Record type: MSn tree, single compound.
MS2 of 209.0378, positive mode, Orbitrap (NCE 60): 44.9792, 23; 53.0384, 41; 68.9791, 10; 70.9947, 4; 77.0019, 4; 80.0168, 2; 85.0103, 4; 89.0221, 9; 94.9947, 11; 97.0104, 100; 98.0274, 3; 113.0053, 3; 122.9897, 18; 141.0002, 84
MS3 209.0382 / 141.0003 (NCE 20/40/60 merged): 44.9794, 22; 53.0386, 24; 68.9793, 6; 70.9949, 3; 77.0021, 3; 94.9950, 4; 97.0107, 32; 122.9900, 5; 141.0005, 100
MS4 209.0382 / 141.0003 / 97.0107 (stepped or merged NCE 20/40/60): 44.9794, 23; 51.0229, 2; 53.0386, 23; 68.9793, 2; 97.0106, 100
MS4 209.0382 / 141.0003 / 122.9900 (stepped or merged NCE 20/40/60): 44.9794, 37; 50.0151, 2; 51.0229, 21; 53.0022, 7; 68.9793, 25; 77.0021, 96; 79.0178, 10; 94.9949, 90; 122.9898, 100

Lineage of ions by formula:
C9H9N2O2S+, minus C3H4N2 gives C6H5O2S+, minus CO2 gives C5H5S+
C9H9N2O2S+, minus C3H4N2 gives C6H5O2S+, minus H2O gives C6H3OS+
Q: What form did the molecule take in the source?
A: [M+H]+
Q: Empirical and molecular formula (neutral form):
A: C9H8N2O2S
Q: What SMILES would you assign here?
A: O=C(O)c1cc(Cn2cccn2)cs1
